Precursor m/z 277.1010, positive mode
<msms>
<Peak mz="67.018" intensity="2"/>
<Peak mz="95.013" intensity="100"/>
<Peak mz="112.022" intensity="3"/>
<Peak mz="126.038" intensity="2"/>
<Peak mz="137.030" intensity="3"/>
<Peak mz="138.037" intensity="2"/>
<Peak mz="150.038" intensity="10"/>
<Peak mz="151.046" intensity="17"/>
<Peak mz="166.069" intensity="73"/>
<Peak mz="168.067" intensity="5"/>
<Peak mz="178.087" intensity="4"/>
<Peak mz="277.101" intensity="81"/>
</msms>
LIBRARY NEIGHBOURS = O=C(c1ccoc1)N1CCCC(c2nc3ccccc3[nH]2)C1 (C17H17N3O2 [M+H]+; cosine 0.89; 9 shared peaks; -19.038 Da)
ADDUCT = [M+H]+
CANDIDATE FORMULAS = C14H16N2O2S (+1.7 ppm), C9H17ClN6S (+4.8 ppm), C7H16F3N4O2P (-9.3 ppm); 36 CHNOPSFCl formulas within 10 ppm
FORMULA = C14H16N2O2S
SMILES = Cc1csc(C2CCCN(C(=O)c3ccoc3)C2)n1
INSTRUMENT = Bruker timsTOF Pro 2
COLLISION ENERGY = stepped 20/40/60 eV
CCS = 156.7
